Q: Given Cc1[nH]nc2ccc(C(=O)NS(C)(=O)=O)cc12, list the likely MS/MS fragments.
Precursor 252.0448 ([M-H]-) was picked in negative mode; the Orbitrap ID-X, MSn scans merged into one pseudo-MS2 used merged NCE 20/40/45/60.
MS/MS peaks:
252.044=100
41.998=29
174.067=22
131.061=11
156.057=6
76.970=4
